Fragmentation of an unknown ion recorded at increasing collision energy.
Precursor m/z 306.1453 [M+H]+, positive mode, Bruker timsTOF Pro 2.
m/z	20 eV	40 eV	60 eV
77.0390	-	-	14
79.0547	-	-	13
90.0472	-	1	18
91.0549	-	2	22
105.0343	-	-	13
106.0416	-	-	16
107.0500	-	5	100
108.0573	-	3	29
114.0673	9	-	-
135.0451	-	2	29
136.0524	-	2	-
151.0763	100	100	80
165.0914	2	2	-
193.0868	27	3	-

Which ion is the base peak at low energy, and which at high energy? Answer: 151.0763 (C9H11O2+) and 107.0500 (C7H7O+), respectively.
Predicted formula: C15H19N3O4. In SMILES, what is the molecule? COc1ccc(CCC(=O)NCc2nc(C)no2)cc1OC.
